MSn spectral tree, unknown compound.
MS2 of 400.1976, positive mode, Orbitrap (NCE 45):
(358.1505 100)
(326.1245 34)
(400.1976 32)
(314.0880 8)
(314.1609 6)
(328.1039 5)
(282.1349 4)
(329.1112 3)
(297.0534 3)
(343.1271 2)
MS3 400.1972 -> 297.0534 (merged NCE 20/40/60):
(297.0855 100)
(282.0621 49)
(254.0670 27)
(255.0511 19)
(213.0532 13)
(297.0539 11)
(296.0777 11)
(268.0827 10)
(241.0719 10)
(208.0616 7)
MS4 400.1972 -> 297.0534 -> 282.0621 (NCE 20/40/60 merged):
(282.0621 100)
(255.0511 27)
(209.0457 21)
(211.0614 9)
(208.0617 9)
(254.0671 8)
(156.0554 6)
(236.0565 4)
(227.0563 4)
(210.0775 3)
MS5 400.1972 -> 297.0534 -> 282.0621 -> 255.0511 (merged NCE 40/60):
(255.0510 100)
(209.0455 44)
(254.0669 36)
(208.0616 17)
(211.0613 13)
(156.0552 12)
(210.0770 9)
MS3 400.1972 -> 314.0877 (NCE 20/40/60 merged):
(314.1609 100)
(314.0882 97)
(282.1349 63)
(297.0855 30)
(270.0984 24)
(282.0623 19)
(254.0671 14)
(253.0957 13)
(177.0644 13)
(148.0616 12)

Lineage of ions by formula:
C20H26N5O4+ -(C6H14)-> C14H12N5O4+
adduct: [M+H]+
formula: C20H25N5O4
smiles: CCC1C(=O)N(C)c2cnc(Nc3ccc(C(=O)O)cc3OC)nc2N1C(C)C
